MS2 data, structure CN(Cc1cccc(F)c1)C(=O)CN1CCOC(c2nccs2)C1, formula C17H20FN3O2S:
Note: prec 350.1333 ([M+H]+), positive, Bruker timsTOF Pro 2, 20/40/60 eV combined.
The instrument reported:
- MAJOR (over 30%): 98.0604, 109.0452, 112.0220, 183.0593, 350.1341
- MODERATE (5 to 30%): 84.0447, 95.0494, 100.0218, 153.0484, 155.0644, 185.0559, 251.1194, 265.1348
- MINOR (up to 5%): 86.0063, 138.0719, 223.1246
